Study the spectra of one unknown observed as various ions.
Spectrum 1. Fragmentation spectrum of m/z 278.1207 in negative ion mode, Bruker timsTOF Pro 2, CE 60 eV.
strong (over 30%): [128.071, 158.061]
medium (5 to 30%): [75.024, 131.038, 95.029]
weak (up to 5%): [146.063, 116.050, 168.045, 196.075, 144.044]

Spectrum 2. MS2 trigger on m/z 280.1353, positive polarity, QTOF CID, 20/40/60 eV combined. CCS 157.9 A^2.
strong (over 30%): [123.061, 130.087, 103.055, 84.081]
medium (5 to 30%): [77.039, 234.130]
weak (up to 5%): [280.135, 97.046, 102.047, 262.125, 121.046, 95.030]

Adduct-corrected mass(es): 279.1280 from 278.1207 as [M-H]-; 279.1280 from 280.1353 as [M+H]+.
1. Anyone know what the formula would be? C15H18FNO3
2. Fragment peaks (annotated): from the [M+H]+ precursor, 234.130 C14H17FNO+, 130.087 C6H12NO2+, 123.061 C8H8F+, 84.081 C5H10N+
3. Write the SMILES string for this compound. CC(C(=O)N1CCCCC1C(=O)O)c1ccccc1F
